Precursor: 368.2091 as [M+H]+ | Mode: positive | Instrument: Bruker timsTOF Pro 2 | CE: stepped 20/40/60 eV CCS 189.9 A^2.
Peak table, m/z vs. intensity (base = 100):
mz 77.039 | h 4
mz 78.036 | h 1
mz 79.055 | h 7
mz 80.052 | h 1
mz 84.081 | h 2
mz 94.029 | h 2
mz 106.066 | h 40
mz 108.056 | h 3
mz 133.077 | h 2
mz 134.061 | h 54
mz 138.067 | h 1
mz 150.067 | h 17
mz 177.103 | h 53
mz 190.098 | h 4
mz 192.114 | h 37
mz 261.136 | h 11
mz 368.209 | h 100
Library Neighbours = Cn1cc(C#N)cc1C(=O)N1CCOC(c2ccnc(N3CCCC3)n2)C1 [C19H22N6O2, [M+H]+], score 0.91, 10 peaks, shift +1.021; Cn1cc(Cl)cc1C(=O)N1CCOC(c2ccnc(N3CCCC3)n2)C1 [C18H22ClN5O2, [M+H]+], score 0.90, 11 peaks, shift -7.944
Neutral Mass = 367.2008
Candidate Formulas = C11H27FN9O2P (+2.4 ppm), C20H25N5O2 (+2.7 ppm), C17H31F2NO3S (+7.0 ppm), C13H30FN7S2 (+8.2 ppm); 34 CHNOPSFCl formulas within 10 ppm
Formula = C20H25N5O2
Fragments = 192.114 C10H14N3O+; 177.103 C10H13N2O+; 150.067 C7H8N3O+; 134.061 C8H8NO+; 106.066 C7H8N+
Smiles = O=C(c1cccn1C1CC1)N1CCOC(c2ccnc(N3CCCC3)n2)C1
